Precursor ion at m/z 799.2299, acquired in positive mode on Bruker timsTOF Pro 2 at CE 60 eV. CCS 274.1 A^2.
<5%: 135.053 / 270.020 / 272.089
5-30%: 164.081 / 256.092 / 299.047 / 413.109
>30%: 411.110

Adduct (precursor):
[2M+Na]+
Q: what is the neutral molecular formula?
C18H20N4O4S
Note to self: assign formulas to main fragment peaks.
164.081 C8H10N3O+
Structure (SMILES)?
Cc1ccc(S(=O)(=O)n2ccc(C(=O)N3CC(N4CCNC4=O)C3)c2)cc1
